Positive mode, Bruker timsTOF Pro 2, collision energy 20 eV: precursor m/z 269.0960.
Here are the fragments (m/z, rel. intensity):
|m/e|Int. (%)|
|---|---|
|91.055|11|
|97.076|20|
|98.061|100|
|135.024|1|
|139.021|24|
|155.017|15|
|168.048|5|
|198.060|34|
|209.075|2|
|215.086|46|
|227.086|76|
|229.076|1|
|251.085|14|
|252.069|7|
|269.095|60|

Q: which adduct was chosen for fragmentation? [M+H]+. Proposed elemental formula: C12H16N2O3S. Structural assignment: Cc1ccc(S(=O)(=O)N2CCNC(=O)CC2)cc1.
